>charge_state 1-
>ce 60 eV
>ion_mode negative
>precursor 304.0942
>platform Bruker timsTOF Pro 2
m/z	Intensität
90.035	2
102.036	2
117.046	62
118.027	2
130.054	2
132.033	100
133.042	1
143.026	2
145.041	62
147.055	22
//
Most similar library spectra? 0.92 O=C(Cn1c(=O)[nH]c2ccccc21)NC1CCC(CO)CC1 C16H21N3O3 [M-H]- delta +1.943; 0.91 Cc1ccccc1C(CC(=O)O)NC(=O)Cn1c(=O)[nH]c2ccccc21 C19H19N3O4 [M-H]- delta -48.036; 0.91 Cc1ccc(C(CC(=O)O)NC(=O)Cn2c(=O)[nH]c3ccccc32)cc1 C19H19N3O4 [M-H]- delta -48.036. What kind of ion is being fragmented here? [M-H]-. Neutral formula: C14H15N3O5. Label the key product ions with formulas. 145.041 C8H5N2O-; 132.033 C7H4N2O-; 117.046 C7H5N2-. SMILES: N1(C(=O)Cn2c(=O)[nH]c3ccccc32)CCOCC1C(=O)O. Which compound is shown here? 4-[2-(2-oxo-2,3-dihydro-1H-1,3-benzodiazol-1-yl)acetyl]morpholine-3-carboxylic acid.
